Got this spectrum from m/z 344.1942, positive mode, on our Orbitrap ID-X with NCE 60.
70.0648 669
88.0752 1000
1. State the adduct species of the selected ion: [M+Na]+
2. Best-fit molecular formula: C17H27N3O3
3. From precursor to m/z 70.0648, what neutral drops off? C13H19N2NaO3
4. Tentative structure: CCOC(=O)CCC(=O)N1CCC(Cn2nc(C)cc2C)CC1
